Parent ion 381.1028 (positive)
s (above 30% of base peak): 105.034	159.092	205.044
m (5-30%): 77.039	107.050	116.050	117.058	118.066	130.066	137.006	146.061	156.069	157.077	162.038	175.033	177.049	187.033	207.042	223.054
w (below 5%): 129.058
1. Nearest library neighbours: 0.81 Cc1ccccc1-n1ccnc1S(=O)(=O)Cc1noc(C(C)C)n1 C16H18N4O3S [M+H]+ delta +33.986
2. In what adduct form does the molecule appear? [M+H]+
3. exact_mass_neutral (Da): 380.0943
4. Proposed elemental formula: C19H16N4O3S
5. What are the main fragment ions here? 223.054 C10H11N2O2S+; 205.044 C10H9N2OS+; 187.033 C10H7N2S+; 175.033 C9H7N2S+; 159.092 C10H11N2+
6. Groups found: sulfone, benzene ring, imidazole
7. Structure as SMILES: Cc1ccccc1-n1ccnc1S(=O)(=O)Cc1noc(-c2ccccc2)n1
8. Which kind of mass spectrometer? Bruker timsTOF Pro 2
9. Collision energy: 40 eV
10. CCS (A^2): 185.3
